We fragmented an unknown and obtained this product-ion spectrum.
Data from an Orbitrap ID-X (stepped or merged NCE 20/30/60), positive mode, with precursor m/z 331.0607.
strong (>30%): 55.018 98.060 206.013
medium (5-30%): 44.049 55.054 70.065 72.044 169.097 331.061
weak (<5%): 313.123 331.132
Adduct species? [M+H]+. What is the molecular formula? C14H16Cl2N2O3. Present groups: amide, lactam, benzene ring, aryl chloride. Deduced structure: c1(Cl)cccc(OCCNC(=O)C2CCCC(=O)N2)c1Cl.
